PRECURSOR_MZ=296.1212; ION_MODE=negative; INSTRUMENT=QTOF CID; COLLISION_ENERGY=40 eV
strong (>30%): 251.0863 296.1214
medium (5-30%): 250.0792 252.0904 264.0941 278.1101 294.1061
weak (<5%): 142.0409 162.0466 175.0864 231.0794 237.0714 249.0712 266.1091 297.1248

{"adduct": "[M-H]-", "formula": "C17H16FN3O", "fragments": "278.1101 C17H13FN3-, 266.1091 C16H13FN3-, 264.0941 C16H11FN3-, 250.0792 C15H9FN3-, 162.0466 C8H5FN3-", "smiles": "OCCCc1cccc(Nc2ncnc3c(F)cccc23)c1"}
